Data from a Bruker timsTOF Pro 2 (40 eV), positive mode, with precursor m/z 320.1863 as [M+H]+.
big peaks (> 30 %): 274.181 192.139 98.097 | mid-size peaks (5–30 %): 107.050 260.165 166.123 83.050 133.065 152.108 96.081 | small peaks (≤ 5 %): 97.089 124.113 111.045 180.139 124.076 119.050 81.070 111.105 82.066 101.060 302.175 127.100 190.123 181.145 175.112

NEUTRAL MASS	319.1784
CANDIDATE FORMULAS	C11H25N7O2S (-0.1 ppm), C18H25NO4 (+2.1 ppm), C15H29NO4S (-8.5 ppm); 20 CHNOPSFCl formulas within 10 ppm
FORMULA	C18H25NO4
SMILES	O=C(O)CCCCC(=O)N1CCCC(COc2ccccc2)C1
